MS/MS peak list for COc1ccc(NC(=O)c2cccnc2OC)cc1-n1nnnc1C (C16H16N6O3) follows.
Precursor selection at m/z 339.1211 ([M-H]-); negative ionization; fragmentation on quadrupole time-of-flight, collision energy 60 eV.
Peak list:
strong (>30%): 119.026 133.041 160.052 172.052 173.023
medium (5-30%): 105.033 105.045 133.028 145.028 146.035 159.044 173.037
